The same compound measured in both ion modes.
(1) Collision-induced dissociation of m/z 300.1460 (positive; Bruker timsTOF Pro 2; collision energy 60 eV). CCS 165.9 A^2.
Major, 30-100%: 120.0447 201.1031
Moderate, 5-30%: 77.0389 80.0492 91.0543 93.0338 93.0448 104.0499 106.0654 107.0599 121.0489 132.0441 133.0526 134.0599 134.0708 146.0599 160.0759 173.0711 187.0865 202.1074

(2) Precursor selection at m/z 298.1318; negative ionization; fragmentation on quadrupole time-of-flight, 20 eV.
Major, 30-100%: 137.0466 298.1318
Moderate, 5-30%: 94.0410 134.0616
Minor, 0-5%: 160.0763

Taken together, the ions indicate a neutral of 299.1387 from 300.1460 as [M+H]+, 299.1391 from 298.1318 as [M-H]-.
Formula	C15H17N5O2
Fragments	from the [M-H]- precursor, 160.0763 C10H10NO-, 137.0466 C5H5N4O-, 134.0616 C8H8NO-, 94.0410 C4H4N3-
Smiles	n1cc(C(N)=O)nc(N2CCN(c3ccccc3O)CC2)c1
